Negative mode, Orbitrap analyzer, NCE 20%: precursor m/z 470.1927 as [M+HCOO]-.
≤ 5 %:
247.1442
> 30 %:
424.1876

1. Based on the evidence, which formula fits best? C23H27N3O5
2. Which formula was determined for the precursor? C24H28N3O7-
3. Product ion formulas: 424.1876 C23H26N3O5-
4. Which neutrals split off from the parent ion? CH2O2 (formic acid from the adduct) to 424.1876
5. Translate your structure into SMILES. O=C(Cn1c2c(c(=O)n(C3CCCCC3)c1=O)CCC2)Nc1ccc2c(c1)OCCO2
